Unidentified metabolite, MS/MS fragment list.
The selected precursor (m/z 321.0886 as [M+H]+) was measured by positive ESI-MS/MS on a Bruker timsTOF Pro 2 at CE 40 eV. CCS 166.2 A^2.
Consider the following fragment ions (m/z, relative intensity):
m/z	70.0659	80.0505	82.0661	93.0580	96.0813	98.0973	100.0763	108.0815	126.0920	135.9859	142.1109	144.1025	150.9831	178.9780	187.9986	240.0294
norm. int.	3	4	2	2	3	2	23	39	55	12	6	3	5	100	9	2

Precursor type [M+H]+; M(neutral) = 321.0886 - 1.0073 = 320.0813 Da.
Mass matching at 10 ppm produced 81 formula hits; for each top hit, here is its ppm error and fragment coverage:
C12H18Cl2N4O2 +2.0 ppm, 92%
C13H15F3N2O2S +2.2 ppm, 100%
C9H17N6O3PS -2.3 ppm, 100%
C11H18ClN4O3P +2.6 ppm, 95%
C10H14ClFN6O3 +4.2 ppm, 95%
The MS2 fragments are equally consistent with C13H15F3N2O2S and with C9H17N6O3PS; C13H15F3N2O2S is the formula (+2.2 ppm, RDBE 6).
So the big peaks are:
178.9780 C6H2F3OS+, loss of C7H14N2O
150.9831 C5H2F3S+, loss of C8H14N2O2
142.1109 C7H14N2O+, loss of C6H2F3OS
126.0920 C7H12NO+, loss of C6H4F3NOS
100.0763 C5H10NO+, loss of C8H6F3NOS
Solution: 1-{1-[4-(trifluoromethyl)thiophene-3-carbonyl]azetidin-3-yl}pyrrolidin-3-ol (C13H15F3N2O2S), SMILES OC1CCN(C2CN(C(=O)c3cscc3C(F)(F)F)C2)C1.
